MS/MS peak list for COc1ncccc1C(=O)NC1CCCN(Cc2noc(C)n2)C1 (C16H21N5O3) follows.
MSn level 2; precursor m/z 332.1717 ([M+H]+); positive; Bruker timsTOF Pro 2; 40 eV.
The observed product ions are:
above 30% of base peak:
96.081 [C6H10N+] / 136.040 [C7H6NO2+]
5-30%:
138.103 [C7H12N3+] / 180.114 [C9H14N3O+] / 248.140 [C13H18N3O2+]
below 5%:
78.035 [C5H4N+] / 80.050 [C5H6N+] / 84.082 [C5H10N+] / 94.066 [C6H8N+] / 114.092 [C6H12NO+] / 219.114 [C12H15N2O2+]
